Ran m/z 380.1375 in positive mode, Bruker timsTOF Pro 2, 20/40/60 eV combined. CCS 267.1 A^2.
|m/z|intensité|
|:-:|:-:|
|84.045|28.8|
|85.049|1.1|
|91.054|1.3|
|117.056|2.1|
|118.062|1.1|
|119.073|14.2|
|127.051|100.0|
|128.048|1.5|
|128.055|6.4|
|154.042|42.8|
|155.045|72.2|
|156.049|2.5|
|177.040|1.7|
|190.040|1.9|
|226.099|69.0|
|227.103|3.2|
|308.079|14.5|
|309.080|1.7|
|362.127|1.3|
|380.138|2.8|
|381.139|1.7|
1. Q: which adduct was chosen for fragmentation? [M+H]+
2. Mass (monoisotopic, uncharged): 379.1299
3. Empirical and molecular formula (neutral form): C18H22ClN3O4
4. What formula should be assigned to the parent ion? C18H23ClN3O4+
5. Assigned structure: CC1(C)COC(c2cccc(Cl)c2)CN1C(=O)CN1CCC(=O)NC1=O
